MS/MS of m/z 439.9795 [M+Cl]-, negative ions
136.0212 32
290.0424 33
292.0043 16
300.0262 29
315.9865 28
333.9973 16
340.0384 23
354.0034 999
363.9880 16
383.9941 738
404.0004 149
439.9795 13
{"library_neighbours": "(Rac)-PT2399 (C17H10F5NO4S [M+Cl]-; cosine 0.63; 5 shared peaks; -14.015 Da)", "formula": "C16H8F5NO4S", "fragments": "404.0004 C16H7F5NO4S-, 383.9941 C16H6F4NO4S-, 290.0424 C15H7F3NO2-", "class": "Organic oxygen compounds > Organooxygen compounds > Ethers", "smiles": "FC(F)c1c(Oc2cc(F)cc(C#N)c2)ccc2c1C(O)C(F)(F)S2(=O)=O", "name": "HIF-2alpha-IN-1", "instrument": "Orbitrap ID-X", "collision_energy": "20% (normalized)"}
